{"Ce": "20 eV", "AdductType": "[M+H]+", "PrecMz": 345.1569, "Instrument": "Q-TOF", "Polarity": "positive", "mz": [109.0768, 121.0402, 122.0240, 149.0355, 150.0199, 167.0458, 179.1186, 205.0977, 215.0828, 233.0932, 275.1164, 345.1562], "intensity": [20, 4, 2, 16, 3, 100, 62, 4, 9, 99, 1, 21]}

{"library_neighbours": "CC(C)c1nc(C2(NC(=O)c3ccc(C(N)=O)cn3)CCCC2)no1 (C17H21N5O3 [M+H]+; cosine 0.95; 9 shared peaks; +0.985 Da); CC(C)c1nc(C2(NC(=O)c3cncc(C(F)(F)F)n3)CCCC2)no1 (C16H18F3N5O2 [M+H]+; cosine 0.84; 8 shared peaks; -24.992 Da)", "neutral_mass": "344.1485", "formula": "C17H20N4O4", "fragments": "233.0932 C12H13N2O3+; 179.1186 C10H15N2O+; 167.0458 C7H7N2O3+; 149.0355 C7H5N2O2+; 109.0768 C6H9N2+", "smiles": "CC(C)c1nc(C2(NC(=O)c3cccc(C(=O)O)n3)CCCC2)no1"}
